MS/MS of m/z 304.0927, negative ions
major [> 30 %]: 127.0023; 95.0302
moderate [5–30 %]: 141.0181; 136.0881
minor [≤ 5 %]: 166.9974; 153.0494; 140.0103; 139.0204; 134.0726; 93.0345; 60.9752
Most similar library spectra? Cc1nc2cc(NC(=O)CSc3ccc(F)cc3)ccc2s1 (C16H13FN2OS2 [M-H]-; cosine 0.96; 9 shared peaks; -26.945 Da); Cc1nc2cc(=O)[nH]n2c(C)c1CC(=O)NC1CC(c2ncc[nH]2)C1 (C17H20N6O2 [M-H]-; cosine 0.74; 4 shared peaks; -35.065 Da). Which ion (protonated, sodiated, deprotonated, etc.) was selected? [M-H]-. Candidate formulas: C9H15F4N3O4 (+0.4 ppm), C15H16FN3OS (+0.5 ppm), C13H21FNO2PS (-4.9 ppm); 20 CHNOPSFCl formulas within 5 ppm. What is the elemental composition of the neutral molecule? C15H16FN3OS. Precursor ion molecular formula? C15H15FN3OS-. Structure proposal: Cn1nc2c(c1NC(=O)CSc1ccc(F)cc1)CCC2. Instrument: Orbitrap ID-X. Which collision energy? NCE 60%.
